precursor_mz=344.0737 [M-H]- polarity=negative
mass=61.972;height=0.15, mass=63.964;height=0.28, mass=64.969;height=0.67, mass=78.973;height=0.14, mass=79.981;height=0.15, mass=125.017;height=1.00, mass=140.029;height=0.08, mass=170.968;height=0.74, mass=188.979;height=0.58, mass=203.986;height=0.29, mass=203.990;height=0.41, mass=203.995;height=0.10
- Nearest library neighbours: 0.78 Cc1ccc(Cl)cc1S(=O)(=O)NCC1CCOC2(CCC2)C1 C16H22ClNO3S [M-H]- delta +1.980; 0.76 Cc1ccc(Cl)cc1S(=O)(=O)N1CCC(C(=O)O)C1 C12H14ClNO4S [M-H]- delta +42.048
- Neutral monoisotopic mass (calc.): 345.0802
- Elemental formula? C15H20ClNO4S
- Give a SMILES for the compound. Cc1ccc(Cl)cc1S(=O)(=O)N1CCCC(CCC(=O)O)C1
- Known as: 3-[1-(5-chloro-2-methylbenzenesulfonyl)piperidin-3-yl]propanoic acid
- MS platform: Bruker timsTOF Pro 2
- CE: 60 eV
- CCS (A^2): 174.2
